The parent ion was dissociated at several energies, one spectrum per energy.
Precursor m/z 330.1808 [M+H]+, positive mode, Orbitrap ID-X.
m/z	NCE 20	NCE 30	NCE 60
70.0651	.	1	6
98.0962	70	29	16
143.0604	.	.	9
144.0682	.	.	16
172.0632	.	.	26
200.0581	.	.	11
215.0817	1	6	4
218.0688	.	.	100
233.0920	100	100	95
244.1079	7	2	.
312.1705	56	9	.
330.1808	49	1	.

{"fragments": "312.1705 C18H22N3O2+, 200.0581 C11H8N2O2+, 172.0632 C10H8N2O+, 144.0682 C9H8N2+, 98.0962 C6H12N+", "formula": "C18H23N3O3", "smiles": "COc1ccc(C)cc1-n1cnc(C(=O)N2CCCC2(C)CO)c1"}
